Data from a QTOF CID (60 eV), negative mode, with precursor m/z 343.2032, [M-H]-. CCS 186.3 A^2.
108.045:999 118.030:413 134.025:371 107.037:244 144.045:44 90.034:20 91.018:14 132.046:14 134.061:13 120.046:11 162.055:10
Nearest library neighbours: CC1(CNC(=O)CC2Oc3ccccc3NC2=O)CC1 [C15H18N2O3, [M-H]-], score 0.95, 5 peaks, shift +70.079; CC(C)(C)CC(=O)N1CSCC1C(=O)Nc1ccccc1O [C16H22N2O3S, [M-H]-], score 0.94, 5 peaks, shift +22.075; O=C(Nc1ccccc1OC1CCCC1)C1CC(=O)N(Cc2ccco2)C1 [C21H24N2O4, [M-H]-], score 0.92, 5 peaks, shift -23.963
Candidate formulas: C12H30ClFN6O2 (+0.6 ppm), C20H28N2O3 (+1.4 ppm), C16H32F3O2P (+3.7 ppm), C20H28F4 (-6.5 ppm), C12H29FN4O6 (+9.8 ppm); 27 CHNOPSFCl formulas within 10 ppm
Composition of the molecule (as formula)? C20H28N2O3
Structure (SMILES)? C1CCCC(C(C)(C)C)C1NC(=O)CC1Oc2ccccc2NC1=O
